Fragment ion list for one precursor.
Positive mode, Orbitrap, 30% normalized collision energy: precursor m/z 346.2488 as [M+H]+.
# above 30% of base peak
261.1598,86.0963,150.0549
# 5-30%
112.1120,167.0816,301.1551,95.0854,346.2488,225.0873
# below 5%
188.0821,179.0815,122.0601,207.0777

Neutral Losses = C5H11N (piperidine) to 261.1598
Formula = C20H31N3O2
Rdbe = 7
Groups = amide, methoxy, tertiary amine, pyridine, piperidine
Smiles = COc1ccc(CC(=O)NCC2(N3CCCCC3)CCCCC2)nc1
